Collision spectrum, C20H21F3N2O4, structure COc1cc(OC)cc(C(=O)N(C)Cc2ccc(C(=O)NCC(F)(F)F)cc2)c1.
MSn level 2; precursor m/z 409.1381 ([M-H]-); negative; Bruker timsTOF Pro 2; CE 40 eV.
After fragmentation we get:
strong (>30%): 369.1278 321.1243 194.0822 103.9956 86.0054
medium (5-30%): 354.1017 353.0940 349.1191 306.1007 235.0881 215.0830 137.0608 124.0018 76.0011 68.9961 65.9995
CCS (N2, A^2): 200.5
